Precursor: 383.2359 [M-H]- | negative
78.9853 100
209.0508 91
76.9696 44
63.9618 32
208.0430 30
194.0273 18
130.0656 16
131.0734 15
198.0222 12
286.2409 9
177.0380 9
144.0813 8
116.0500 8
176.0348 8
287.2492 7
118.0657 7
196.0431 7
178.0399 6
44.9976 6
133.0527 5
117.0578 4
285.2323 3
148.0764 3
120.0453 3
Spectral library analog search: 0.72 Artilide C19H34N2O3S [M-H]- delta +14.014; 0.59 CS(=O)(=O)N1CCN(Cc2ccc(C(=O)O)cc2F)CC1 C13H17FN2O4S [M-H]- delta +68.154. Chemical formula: C20H36N2O3S. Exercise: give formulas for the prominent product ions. 209.0508 C10H11NO2S-, 208.0430 C10H10NO2S-, 194.0273 C9H8NO2S-, 131.0734 C9H9N-, 130.0656 C9H8N-, 78.9853 CH3O2S-, 76.9696 CHO2S-, 63.9618 O2S-. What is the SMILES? CCCCCCCN(CC)CCCC(O)c1ccc(NS(C)(=O)=O)cc1. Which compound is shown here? Ibutilide. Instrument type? Orbitrap ID-X. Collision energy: NCE 60.
